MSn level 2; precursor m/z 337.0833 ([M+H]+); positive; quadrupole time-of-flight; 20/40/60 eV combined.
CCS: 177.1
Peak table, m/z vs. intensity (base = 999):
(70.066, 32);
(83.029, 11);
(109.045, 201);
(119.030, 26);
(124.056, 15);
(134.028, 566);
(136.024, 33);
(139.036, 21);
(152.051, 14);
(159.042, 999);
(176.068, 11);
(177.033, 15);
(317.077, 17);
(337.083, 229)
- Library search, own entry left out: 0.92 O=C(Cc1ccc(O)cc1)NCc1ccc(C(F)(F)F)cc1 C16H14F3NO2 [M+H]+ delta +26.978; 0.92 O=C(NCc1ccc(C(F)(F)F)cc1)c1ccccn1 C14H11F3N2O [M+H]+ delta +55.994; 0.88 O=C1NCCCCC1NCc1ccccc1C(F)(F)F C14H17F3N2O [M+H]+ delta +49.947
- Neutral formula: C13H15F3N2O3S
- Write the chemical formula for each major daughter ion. 159.042 C8H6F3+; 134.028 C4H8NO2S+; 109.045 C7H6F+; 70.066 C4H8N+
- Substructure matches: amide; sulfonamide; benzene ring; trifluoromethyl
- Assigned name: 2-(1,1-dioxo-1lambda6,2-thiazolidin-2-yl)-N-{[4-(trifluoromethyl)phenyl]methyl}acetamide
- Predicted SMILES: O=C(CN1CCCS1(=O)=O)NCc1ccc(C(F)(F)F)cc1
